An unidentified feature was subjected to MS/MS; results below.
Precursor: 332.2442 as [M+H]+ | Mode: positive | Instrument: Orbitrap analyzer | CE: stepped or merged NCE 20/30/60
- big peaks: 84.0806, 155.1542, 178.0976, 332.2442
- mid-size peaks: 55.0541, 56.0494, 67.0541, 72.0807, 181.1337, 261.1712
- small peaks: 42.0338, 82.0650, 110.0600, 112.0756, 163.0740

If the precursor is [M+H]+, then M = 332.2442 - 1.0073 = 331.2369 Da.
With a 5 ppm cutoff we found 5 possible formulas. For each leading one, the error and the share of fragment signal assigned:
C18H37NS2 +0.5 ppm, 48%
C18H29N5O -0.9 ppm, 100%
C15H30FN5O2 -4.3 ppm, 75%
C18H29N5O is favoured by the fragmentation data (-0.9 ppm; RDBE 7).
Diagnostic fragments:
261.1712 C14H21N4O+, loss of pyrrolidine (C4H9N)
178.0976 C9H12N3O+, loss of C9H18N2
155.1542 C9H19N2+, loss of C9H11N3O
84.0806 C5H10N+, loss of C13H20N4O; tetrahydropyridinium (piperidine type)
56.0494 C3H6N+, loss of C15H24N4O
Explained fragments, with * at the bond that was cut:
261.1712 *C1CCCN(C(=O)Nc2cnc(C(C)(C)C)nc2)C1
178.0976 *C(=O)Nc1cnc(C(C)(C)C)nc1
155.1542 *N1CCCC(N2CCCC2)C1
Correct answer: N(C(=O)N1CCCC(N2CCCC2)C1)c1cnc(C(C)(C)C)nc1 with formula C18H29N5O
